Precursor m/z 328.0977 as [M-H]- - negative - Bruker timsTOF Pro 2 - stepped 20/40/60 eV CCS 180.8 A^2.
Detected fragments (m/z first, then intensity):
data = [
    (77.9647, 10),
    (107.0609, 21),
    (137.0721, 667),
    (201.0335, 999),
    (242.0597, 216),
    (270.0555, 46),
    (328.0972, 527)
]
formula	C13H19N3O5S
smiles	C=C(C)CC(NS(=O)(=O)c1cnn(C2CCOC2)c1)C(=O)O
